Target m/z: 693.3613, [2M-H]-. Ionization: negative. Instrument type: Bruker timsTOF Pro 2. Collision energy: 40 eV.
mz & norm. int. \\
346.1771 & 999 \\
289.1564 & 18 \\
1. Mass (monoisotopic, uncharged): 347.1845
2. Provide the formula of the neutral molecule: C18H25N3O4
3. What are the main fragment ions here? 346.1771 C18H24N3O4-
4. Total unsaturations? 8
5. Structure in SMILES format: CNC(=O)C12CCOCC1CN(C(=O)c1cc(O)nc(C(C)C)c1)C2
